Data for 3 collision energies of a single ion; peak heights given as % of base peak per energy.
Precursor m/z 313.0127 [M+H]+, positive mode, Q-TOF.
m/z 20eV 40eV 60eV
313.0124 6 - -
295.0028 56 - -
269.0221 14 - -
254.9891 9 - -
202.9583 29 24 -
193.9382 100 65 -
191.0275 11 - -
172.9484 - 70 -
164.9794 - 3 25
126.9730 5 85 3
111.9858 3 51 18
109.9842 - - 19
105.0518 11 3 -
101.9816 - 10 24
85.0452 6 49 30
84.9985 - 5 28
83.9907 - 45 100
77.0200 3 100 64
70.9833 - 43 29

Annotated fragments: 295.0028 C9H9F2N2O3S2+, 269.0221 C8H11F2N2O2S2+, 202.9583 C5H3N2O3S2+, 105.0518 C5H7F2+, 85.0452 C5H6F+, 84.9985 C3H3NS+, 83.9907 C3H2NS+, 77.0200 C3H3F2+
Neutral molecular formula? C9H10F2N2O4S2
Structure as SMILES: O=C(O)c1ncsc1S(=O)(=O)NCCC1CC1(F)F
